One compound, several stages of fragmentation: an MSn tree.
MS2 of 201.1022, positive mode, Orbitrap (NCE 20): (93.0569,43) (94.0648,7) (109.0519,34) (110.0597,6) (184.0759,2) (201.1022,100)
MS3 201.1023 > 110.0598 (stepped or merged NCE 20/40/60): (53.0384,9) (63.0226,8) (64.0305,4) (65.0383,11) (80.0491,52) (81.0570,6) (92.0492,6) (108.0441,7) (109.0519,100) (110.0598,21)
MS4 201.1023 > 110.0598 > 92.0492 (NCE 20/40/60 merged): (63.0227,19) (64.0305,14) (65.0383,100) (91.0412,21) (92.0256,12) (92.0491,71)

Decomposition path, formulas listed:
C12H13N2O+ -(C6H5N)-> C6H8NO+ -(H2O)-> C6H6N+
1. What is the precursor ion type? [M+H]+
2. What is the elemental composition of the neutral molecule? C12H12N2O
3. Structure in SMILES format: Oc1ccccc1NCc1ccccn1
